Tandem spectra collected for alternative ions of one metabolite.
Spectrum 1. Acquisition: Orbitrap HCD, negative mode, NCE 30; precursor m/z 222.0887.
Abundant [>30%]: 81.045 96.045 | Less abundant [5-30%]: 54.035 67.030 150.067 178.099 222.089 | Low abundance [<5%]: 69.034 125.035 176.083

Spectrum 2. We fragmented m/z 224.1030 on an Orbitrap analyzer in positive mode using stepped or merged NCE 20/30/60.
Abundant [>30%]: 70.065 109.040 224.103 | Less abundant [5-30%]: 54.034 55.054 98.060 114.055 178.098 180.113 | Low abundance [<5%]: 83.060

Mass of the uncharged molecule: 223.0960 from 222.0887 as [M-H]-, 223.0957 from 224.1030 as [M+H]+.
Q: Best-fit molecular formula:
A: C10H13N3O3
Q: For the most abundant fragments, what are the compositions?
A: from the [M-H]- precursor, 178.099 C9H12N3O-; 150.067 C7H8N3O-; 96.045 C5H6NO-; 81.045 C4H5N2-; 54.035 C3H4N-
Q: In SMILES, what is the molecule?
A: Cn1nccc1C(=O)N1CCCC1C(=O)O
